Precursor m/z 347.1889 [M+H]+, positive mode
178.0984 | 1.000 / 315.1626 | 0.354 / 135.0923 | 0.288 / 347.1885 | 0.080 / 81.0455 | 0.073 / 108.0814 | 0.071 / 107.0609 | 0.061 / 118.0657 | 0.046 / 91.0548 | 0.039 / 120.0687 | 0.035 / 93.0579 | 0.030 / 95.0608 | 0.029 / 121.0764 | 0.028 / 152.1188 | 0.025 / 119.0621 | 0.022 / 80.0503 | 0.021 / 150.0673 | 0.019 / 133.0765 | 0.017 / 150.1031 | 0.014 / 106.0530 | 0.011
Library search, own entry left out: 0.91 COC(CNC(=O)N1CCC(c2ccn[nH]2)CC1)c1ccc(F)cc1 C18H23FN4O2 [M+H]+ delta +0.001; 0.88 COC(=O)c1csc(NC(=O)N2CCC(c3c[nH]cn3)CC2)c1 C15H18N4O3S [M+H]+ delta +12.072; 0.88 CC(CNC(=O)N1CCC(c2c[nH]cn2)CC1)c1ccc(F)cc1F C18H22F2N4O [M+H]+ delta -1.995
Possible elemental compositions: C19H27N2O2P (+1.8 ppm), C17H28ClFN2O2 (-2.1 ppm), C18H23FN4O2 (+3.2 ppm); 42 CHNOPSFCl formulas within 10 ppm
Formula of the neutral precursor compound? C18H23FN4O2
Determine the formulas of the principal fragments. 315.1626 C17H20FN4O+, 120.0687 C7H8N2+, 107.0609 C6H7N2+
Output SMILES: COC(CNC(=O)N1CCC(c2c[nH]cn2)CC1)c1ccc(F)cc1
Which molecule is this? N-[2-(4-fluorophenyl)-2-methoxyethyl]-4-(1H-imidazol-4-yl)piperidine-1-carboxamide
MS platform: Bruker timsTOF Pro 2
Collision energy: stepped 20/40/60 eV
Collision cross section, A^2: 173.8
